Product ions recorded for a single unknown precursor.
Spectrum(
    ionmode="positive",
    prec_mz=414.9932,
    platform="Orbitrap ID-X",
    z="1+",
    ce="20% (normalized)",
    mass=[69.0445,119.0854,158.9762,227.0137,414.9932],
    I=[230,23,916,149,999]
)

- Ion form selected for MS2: [M+H]+
- Exercise: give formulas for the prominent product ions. 227.0137 C10H9Cl2N2+; 158.9762 C7H5Cl2+; 69.0445 C3H5N2+
- Give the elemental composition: C18H14Cl4N2O
- What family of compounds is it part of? Benzenoids > Benzene and substituted derivatives > Benzylethers
- Contained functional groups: benzene ring; imidazole; aryl chloride
- Name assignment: Isoconazole
- SMILES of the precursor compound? Clc1ccc(C(Cn2ccnc2)OCc2c(Cl)cccc2Cl)c(Cl)c1
